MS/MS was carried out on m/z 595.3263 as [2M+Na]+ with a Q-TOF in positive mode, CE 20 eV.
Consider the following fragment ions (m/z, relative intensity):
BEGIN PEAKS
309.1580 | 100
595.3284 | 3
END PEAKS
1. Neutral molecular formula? C17H22N2O2
2. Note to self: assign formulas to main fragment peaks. 309.1580 C17H22N2NaO2+
3. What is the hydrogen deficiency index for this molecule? 8
